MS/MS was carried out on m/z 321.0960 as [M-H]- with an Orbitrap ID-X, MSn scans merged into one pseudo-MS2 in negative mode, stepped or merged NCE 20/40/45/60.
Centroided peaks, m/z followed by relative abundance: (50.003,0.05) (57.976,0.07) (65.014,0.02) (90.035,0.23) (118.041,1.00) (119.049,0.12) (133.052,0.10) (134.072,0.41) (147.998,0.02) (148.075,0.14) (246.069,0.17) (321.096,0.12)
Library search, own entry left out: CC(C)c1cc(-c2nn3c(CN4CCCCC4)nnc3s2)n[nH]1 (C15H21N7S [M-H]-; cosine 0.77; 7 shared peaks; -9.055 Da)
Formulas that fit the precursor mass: C13H18N6S2 (-0.5 ppm), C12H19F5O2S (+2.1 ppm), C8H21F2N4O3PS (-2.3 ppm); 32 CHNOPSFCl formulas within 5 ppm
Which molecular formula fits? C13H18N6S2
Formula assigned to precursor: C13H17N6S2-
Top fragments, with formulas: 246.069 C10H10N6S-, 90.035 C6H4N-, 50.003 C3N-
Structure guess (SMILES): CCCSCc1nnc2sc(-c3cc(C(C)C)[nH]n3)nn12
